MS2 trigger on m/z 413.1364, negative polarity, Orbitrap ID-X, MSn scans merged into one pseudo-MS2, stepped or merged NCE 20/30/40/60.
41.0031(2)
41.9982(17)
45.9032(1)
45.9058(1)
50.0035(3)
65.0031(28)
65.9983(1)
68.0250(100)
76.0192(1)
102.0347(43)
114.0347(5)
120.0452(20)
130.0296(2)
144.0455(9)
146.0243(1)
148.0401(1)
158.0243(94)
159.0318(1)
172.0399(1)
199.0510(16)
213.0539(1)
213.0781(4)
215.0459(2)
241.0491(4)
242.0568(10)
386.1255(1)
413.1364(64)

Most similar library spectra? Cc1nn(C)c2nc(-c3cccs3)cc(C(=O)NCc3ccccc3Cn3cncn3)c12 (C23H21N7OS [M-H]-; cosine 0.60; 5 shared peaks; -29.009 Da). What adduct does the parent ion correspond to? [M-H]-. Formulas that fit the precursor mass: C22H18N6O3 (-0.9 ppm), C12H24FN6O7P (+2.1 ppm), C16H32Cl2N4S2 (-2.1 ppm), C11H20F2N8O7 (+3.3 ppm); 93 CHNOPSFCl formulas within 5 ppm. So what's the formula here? C22H18N6O3. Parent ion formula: C22H17N6O3-. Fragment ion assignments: 102.0347 C7H4N-, 68.0250 C2H2N3-, 65.0031 C4HO-. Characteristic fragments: 41.9982 = cyanate. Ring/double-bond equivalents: 17. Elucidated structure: Cc1noc2nc(-c3ccco3)cc(C(=O)NCc3ccccc3Cn3cncn3)c12.
